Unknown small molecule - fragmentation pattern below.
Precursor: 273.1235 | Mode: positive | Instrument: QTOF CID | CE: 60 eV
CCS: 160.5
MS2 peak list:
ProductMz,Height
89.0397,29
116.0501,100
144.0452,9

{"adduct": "[M+H]+", "precursor_ion": "C15H17N2O3+", "formula": "C15H16N2O3", "groups": "carboxylic acid; amide; benzene ring; indole; pyrrolidine", "smiles": "O=C(O)CC1CCCN1C(=O)c1cccc2cc[nH]c12"}
